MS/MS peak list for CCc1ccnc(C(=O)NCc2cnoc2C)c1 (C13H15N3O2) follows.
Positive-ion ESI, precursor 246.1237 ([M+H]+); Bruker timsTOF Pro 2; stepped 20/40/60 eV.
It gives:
above 30% of base peak	106.066 151.087 134.061 96.045
5-30%	77.040 79.055 163.088 124.077 152.080
below 5%	246.124
CCS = 163.0
